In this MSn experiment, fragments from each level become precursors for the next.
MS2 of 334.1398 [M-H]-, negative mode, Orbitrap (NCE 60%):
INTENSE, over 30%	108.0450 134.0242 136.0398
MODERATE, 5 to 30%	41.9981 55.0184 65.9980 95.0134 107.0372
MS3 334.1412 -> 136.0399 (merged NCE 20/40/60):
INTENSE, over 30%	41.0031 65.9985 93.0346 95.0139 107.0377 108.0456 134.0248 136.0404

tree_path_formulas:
C16H20N3O5- -(C9H14N2O3)-> C7H6NO2-
{"formula": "C16H21N3O5", "smiles": "CC(C(=O)Nc1ccc2c(c1)OCO2)N1CCCC(O)(C(N)=O)C1"}
